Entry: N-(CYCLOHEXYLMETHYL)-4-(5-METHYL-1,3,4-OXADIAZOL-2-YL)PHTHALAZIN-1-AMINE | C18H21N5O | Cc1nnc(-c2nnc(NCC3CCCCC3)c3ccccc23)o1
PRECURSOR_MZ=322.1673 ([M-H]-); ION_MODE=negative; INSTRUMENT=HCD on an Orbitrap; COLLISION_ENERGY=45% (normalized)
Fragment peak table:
strong (>30%): 41.9980 281.1400 [C16H17N4O-]
medium (5-30%): 168.0559 [C10H6N3-] 197.0587 279.1608 322.1666 [C18H20N5O-]
weak (<5%): 185.0462 211.0617 [C11H7N4O-]
